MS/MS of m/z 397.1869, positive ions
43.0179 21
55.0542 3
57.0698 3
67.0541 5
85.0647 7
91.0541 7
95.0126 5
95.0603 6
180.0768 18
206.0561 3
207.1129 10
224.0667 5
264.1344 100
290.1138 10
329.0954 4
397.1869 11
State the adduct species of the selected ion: [M+H]+
Monoisotopic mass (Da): 396.1798
Candidate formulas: C21H24N4O4 (-0.3 ppm), C14H26F6N4S (+3.5 ppm), C18H31ClF2N2OS (-4.4 ppm); 51 CHNOPSFCl formulas within 5 ppm
Give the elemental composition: C21H24N4O4
Which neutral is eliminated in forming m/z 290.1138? C7H9N
Sum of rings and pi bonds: 12
Proposed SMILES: Cn1c(=O)c2cc(C(=O)NCc3ccccc3)n(CC3CCCO3)c2n(C)c1=O
Which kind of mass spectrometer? Orbitrap ID-X, MSn scans merged into one pseudo-MS2
CE: NCE 20/30/40/60 merged
